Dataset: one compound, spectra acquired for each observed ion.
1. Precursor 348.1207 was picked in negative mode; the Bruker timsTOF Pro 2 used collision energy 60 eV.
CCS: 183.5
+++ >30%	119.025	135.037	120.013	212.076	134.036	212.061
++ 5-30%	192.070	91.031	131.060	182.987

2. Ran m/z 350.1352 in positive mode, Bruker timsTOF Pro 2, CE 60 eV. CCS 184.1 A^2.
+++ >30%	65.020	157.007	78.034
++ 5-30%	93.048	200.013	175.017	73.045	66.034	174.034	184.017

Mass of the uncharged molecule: 349.1280 from 348.1207 as [M-H]-, 349.1279 from 350.1352 as [M+H]+.
Question: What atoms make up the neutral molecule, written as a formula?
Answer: C14H21F2N3O3S
Question: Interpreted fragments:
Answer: from the [M+H]+ precursor, 184.017 C6H6N3O2S+, 157.007 C5H5N2O2S+, 78.034 C5H4N+, 73.045 C4H6F+, 66.034 C4H4N+
Question: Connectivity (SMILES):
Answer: CC(C)(C)NS(=O)(=O)c1ccc(NC(=O)C(C)(C)C(F)F)nc1
Question: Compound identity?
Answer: N-[5-(tert-butylsulfamoyl)pyridin-2-yl]-3,3-difluoro-2,2-dimethylpropanamide
